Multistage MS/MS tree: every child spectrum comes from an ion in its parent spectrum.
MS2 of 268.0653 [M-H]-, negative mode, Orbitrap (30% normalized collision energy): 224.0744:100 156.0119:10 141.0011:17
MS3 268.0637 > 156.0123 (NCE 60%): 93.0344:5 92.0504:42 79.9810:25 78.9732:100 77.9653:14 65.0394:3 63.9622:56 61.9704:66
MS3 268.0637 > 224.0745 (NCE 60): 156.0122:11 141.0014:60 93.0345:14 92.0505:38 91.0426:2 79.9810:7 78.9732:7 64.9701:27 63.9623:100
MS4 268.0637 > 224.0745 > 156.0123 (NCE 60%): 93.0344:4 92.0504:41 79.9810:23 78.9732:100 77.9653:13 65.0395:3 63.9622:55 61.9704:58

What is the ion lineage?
C12H14NO4S- -(C6H8O2)-> C6H6NO2S-
C12H14NO4S- -(CO2)-> C11H14NO2S- -(C5H8)-> C6H6NO2S-
Formula: C12H15NO4S
Smiles: O=C(O)C1CCCN(S(=O)(=O)c2ccccc2)C1
